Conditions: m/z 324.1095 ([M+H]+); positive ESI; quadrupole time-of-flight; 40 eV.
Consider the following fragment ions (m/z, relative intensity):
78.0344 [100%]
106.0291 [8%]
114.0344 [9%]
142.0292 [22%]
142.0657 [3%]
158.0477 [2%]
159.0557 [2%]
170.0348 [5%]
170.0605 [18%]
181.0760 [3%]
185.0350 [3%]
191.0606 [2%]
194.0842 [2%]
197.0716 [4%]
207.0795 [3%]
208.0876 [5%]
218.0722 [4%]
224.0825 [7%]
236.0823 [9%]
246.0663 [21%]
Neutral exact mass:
323.1018
Deduce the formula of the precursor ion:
C16H14N5O3+
Peak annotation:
197.0716 C12H9N2O+, 170.0348 C9H4N3O+, 106.0291 C6H4NO+, 78.0344 C5H4N+
Looking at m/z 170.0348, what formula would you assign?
C9H4N3O+
Anyone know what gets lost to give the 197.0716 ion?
C4H5N3O2
Candidate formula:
C16H13N5O3
How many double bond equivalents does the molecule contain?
13
List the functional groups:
ester; amide; methoxy; benzene ring; pyridine
Annotated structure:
COC(=O)c1cn(-c2cccc(NC(=O)c3ccccn3)c2)nn1
